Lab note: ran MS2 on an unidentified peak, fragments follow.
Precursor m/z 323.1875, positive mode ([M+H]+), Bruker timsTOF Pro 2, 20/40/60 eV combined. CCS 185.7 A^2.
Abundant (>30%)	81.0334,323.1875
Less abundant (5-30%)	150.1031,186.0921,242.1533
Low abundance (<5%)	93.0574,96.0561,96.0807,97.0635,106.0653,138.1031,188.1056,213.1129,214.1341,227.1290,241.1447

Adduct [M+H]+ -> M = 323.1875 - 1.0073 = 322.1802 Da
Mass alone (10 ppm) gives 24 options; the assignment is C19H22N4O, error +2.7 ppm, RDBE 11.
Main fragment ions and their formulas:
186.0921 C12H12NO+, loss of C7H11N3
150.1031 C8H12N3+, loss of C11H11NO
138.1031 C7H12N3+, loss of C12H11NO
81.0334 C5H5O+, loss of C14H18N4
Explained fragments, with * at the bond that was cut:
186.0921 *Cc1ccc(NCc2ccco2)cc1
150.1031 *Cc1nnc2n1CCCCC2
138.1031 *c1nnc2n1CCCCC2
81.0334 *Cc1ccco1
Structure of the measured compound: N-[(furan-2-yl)methyl]-4-({5H,6H,7H,8H,9H-[1,2,4]triazolo[4,3-a]azepin-3-yl}methyl)aniline, C19H22N4O, c1coc(CNc2ccc(Cc3nnc4n3CCCCC4)cc2)c1.
